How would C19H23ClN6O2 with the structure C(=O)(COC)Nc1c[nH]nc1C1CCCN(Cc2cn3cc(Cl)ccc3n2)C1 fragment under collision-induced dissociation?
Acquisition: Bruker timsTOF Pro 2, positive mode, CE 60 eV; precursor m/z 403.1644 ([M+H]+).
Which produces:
tall (30-100%): 165.022 [C8H6ClN2+]	139.006
medium (5-30%): 111.996
short (0-5%): 153.022 [C7H6ClN2+]
CCS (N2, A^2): 199.8
